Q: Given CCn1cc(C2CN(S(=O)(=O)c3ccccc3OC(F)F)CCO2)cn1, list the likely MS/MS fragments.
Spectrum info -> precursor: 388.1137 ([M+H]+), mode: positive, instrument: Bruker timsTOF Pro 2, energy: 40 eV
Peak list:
Strong, 30-100%: [150.103, 181.122]
Medium, 5-30%: [84.045, 95.030, 109.077, 121.077, 123.092, 125.072, 139.087, 183.012, 206.993]
Ion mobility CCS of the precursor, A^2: 183.7
